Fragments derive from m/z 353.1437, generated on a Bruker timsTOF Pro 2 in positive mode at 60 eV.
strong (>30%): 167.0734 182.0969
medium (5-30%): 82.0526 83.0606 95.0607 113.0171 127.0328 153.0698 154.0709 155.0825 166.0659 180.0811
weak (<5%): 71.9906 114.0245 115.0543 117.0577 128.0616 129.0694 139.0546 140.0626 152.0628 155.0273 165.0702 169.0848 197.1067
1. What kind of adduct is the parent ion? [M+H]+
2. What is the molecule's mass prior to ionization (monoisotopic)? 352.1358
3. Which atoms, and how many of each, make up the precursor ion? C19H21N4OS+
4. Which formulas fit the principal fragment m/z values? 182.0969 C13H12N+; 180.0811 C13H10N+; 167.0734 C12H9N+; 153.0698 C12H9+; 127.0328 C5H7N2S+; 113.0171 C4H5N2S+; 83.0606 C4H7N2+; 82.0526 C4H6N2+
5. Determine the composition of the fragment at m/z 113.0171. C4H5N2S+
6. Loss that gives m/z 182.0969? C6H9N3OS
7. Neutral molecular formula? C19H20N4OS
8. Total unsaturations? 12
9. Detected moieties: amide; thioether; benzene ring; pyridine; imidazole
10. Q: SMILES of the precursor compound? CC(NC(=O)CSc1nccn1C)c1ccc(-c2ccncc2)cc1
11. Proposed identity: 2-[(1-methyl-1H-imidazol-2-yl)sulfanyl]-N-{1-[4-(pyridin-4-yl)phenyl]ethyl}acetamide
